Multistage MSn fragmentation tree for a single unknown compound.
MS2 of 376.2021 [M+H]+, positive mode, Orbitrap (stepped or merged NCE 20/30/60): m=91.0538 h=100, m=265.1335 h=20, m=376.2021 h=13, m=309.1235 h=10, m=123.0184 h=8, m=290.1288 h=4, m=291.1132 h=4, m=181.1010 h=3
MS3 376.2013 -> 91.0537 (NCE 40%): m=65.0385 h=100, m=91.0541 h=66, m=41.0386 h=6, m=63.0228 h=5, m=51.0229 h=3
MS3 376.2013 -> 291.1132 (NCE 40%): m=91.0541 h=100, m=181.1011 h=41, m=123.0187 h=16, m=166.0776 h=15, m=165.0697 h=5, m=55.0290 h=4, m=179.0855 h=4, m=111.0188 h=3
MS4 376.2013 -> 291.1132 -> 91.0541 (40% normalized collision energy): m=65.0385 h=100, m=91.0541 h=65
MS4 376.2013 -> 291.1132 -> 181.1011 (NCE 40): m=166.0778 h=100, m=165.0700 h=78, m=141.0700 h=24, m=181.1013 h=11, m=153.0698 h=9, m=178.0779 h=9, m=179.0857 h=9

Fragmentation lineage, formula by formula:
C23H26N3O2+ -(C16H19N3O2)-> C7H7+
C23H26N3O2+ -(C5H11N)-> C18H15N2O2+ -(C11H8N2O2)-> C7H7+
Formula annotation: C23H25N3O2
What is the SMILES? c1cccc(Cn2cc(C(=O)NC3CCCC3)c(OCc3ccccc3)n2)c1
Name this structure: 1-benzyl-3-(benzyloxy)-N-cyclopentyl-1H-pyrazole-4-carboxamide
